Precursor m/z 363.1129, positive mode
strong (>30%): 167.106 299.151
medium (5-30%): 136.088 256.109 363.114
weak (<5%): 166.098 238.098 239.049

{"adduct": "[M+H]+", "neutral_mass": "362.1049", "candidate_formulas": "C10H24Cl2N6O2S (-0.6 ppm), C16H18N4O4S (+2.1 ppm), C13H16F6N2O3 (-2.5 ppm), C15H20ClFN2O5 (+3.2 ppm); 115 CHNOPSFCl formulas within 10 ppm", "formula": "C16H18N4O4S", "precursor_ion": "C16H19N4O4S+", "fragments": "239.049 C10H11N2O3S+, 166.098 C8H12N3O+, 136.088 C7H10N3+", "smiles": "N1(S(=O)(=O)Cc2noc3ccccc23)CCOC(c2cnn(C)c2)C1", "instrument": "Bruker timsTOF Pro 2", "collision_energy": "20 eV", "ccs": "182.5"}
